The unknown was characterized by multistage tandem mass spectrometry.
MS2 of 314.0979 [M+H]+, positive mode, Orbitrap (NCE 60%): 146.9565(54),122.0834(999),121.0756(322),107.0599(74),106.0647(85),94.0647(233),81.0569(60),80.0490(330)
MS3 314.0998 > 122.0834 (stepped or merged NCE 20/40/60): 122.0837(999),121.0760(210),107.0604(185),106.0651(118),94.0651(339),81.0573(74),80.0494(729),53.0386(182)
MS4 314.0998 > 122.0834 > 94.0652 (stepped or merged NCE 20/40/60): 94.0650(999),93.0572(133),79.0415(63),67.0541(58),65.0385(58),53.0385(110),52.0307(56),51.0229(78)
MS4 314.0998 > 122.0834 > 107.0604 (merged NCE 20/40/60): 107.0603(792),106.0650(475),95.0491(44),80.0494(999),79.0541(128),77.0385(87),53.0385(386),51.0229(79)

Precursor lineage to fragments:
C13H20N3O2S2+ -(C6H10NO2S2)-> C7H10N2+ -(CH2N)-> C6H8N+
C13H20N3O2S2+ -(C6H10NO2S2)-> C7H10N2+ -(CH3)-> C6H7N2+
What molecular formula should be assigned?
C13H19N3O2S2
Candidate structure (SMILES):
C(NS(=O)(=O)c1cccs1)C(c1cccn1C)N(C)C
